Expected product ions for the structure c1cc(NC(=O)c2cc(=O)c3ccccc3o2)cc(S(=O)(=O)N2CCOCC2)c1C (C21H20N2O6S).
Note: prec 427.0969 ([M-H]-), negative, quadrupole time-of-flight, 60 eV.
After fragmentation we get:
Ion m/z, Abundance, label
145.0296, 100, C9H5O2-
101.0400, 17, C8H5-
77.0399, 13, 
117.0350, 4, C8H5O-
